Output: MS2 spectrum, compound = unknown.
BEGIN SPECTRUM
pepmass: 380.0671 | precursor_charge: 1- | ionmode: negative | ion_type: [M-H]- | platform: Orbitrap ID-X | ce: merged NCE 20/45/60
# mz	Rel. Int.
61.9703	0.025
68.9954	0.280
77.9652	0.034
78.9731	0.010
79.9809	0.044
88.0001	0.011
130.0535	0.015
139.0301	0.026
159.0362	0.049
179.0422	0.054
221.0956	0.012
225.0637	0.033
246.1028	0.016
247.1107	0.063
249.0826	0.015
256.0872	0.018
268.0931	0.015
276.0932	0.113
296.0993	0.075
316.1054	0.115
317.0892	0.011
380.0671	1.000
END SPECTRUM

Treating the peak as [M-H]- leaves a neutral of 380.0671 + 1.0073 = 381.0744 Da.
The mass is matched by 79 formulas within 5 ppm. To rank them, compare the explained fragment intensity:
C17H14F3N3O2S -4.0 ppm, 98%
C9H18F3N5O4S2 -2.2 ppm, 93%
C12H15ClF3N7S -1.7 ppm, 77%
C10H19F3N3O5PS +2.3 ppm, 75%
C10H11F4N9OS +0.1 ppm, 71%
The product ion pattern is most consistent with C17H14F3N3O2S (mass error -4.0 ppm, RDBE 11).
Fragment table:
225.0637 C11H8F3N2-, loss of C6H5NO2S
79.9809 H2NO2S-, loss of C17H11F3N2
77.9652 NO2S-, loss of C17H13F3N2
68.9954 CF3-, loss of C16H13N3O2S
These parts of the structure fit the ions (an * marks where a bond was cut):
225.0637 *n1nc(C(F)(F)F)cc1-c1ccc(C)cc1
79.9809 *S(N)(=O)=O
77.9652 *S(N)(=O)=O
68.9954 *C(F)(F)F
Identity: celecoxib, C17H14F3N3O2S, structure Cc1ccc(-c2cc(C(F)(F)F)nn2-c2ccc(S(N)(=O)=O)cc2)cc1.
Based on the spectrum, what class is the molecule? Organoheterocyclic compounds > Azoles > Pyrazoles
